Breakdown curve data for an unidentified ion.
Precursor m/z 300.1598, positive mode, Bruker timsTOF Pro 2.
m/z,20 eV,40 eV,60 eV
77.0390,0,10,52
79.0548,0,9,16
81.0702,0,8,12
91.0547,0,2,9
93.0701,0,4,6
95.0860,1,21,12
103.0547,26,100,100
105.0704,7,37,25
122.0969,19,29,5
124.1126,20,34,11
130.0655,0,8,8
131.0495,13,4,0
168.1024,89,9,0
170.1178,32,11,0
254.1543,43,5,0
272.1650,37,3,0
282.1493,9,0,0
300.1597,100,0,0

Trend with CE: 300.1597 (C18H22NO3+) dominant early, 103.0547 (C8H7+) dominant late.
{"adduct": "[M+H]+", "fragments": "272.1650 C17H22NO2+; 254.1543 C17H20NO+; 170.1178 C9H16NO2+; 168.1024 C9H14NO2+; 131.0495 C9H7O+; 124.1126 C8H14N+; 122.0969 C8H12N+; 105.0704 C8H9+", "formula": "C18H21NO3", "smiles": "O=C(O)C1CC2CCCCC2N1C(=O)C1Cc2ccccc21"}
